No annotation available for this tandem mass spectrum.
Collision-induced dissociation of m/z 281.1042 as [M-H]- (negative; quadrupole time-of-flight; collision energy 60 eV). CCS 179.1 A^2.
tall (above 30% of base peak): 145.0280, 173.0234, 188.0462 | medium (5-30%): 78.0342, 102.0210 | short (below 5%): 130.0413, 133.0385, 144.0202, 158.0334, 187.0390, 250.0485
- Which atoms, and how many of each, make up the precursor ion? C15H13N4O2-
- Calculated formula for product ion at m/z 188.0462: C9H6N3O2-
- Elemental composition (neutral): C15H14N4O2
- how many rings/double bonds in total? 11
- Compound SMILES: Cn1c(=O)n(C)c2cc(NC(=O)c3cccnc3)ccc21
